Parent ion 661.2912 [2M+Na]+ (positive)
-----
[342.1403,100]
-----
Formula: C14H20F3N3O2
Precursor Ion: C28H40F6N6NaO4+
Instrument: Bruker timsTOF Pro 2
Collision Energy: 20/40/60 eV combined
Ccs: 237.5
